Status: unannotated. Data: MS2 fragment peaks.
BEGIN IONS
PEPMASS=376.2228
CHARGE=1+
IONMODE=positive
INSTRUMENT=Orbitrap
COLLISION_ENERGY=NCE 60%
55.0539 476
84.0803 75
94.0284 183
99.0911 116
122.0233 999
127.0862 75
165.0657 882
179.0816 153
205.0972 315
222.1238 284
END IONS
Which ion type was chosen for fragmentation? [M+H]+. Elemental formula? C20H29N3O4. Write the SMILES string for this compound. CC1CN(C(=O)OC(C)(C)C)CCN1C(=O)c1ccnc(OCC2CC2)c1.
